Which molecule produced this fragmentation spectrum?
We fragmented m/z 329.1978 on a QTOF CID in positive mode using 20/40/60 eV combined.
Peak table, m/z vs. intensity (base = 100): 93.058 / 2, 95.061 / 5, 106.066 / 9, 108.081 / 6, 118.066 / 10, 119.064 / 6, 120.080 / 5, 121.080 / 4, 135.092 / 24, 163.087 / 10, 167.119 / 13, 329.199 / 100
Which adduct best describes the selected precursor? [M+H]+. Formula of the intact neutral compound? C18H24N4O2. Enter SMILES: CCc1cnccc1CNC(=O)C1CCCOC1c1cnn(C)c1.
